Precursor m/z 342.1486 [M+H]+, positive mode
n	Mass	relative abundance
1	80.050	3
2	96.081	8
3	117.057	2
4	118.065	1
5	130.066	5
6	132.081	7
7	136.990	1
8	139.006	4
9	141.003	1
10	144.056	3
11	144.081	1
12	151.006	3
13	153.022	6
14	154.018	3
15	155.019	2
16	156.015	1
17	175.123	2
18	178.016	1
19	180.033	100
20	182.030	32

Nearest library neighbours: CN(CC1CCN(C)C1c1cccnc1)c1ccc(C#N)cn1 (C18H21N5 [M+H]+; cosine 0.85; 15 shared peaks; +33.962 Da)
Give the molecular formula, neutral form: C18H20ClN5
What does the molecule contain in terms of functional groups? tertiary amine; nitrile; pyridine; pyrrolidine; aryl chloride
Inferred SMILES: CN(CC1CCN(C)C1c1cccnc1)c1ncc(C#N)cc1Cl
Structure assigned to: 5-chloro-6-[methyl({[(2R,3S)-1-methyl-2-(pyridin-3-yl)pyrrolidin-3-yl]methyl})amino]pyridine-3-carbonitrile
Instrument: Bruker timsTOF Pro 2
Energy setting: 40 eV
Collision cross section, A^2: 181.4
